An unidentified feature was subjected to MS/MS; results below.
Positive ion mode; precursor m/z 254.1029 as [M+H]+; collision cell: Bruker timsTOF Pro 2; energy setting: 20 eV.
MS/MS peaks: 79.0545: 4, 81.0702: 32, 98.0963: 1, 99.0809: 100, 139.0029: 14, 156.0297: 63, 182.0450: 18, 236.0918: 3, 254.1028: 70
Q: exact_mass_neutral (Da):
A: 253.0950
Q: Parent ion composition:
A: C12H16NO5+
Q: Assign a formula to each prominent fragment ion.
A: 156.0297 C6H6NO4+, 99.0809 C6H11O+, 81.0702 C6H9+
Q: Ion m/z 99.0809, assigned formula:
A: C6H11O+
Q: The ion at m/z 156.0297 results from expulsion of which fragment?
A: C6H10O
Q: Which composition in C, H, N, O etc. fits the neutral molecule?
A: C12H15NO5
Q: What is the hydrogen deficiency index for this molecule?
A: 6
Q: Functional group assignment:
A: carboxylic acid, amide, furan
Q: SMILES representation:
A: CC(NC(=O)c1ccc(C(=O)O)o1)C1CCCO1
